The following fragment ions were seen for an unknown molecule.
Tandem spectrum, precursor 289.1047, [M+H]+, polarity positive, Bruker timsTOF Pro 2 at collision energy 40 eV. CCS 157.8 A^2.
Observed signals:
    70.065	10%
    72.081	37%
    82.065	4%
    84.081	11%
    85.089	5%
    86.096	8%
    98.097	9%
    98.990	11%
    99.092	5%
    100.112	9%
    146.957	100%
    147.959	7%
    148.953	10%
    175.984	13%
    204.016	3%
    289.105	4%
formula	C12H20N2O2S2
name	2-ethyl-4-methyl-1-(thiophene-2-sulfonyl)-1,4-diazepane
smiles	CCC1CN(C)CCCN1S(=O)(=O)c1cccs1
